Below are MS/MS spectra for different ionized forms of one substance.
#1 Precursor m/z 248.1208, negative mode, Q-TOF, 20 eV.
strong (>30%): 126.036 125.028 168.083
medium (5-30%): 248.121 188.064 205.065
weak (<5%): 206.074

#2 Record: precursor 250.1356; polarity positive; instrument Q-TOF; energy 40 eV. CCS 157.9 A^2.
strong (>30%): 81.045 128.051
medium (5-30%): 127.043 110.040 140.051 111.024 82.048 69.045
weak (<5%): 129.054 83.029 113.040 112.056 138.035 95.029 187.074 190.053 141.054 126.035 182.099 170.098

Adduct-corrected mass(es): 249.1281 from 248.1208 as [M-H]-, 249.1283 from 250.1356 as [M+H]+.
Deduce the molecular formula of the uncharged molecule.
C13H16FN3O
Major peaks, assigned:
from the [M+H]+ precursor, 140.051 C7H7FNO+, 128.051 C6H7FNO+, 127.043 C6H6FNO+, 110.040 C6H5FN+, 81.045 C4H5N2+
Structure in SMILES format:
CCCOc1cc(F)ccc1NCc1ncc[nH]1
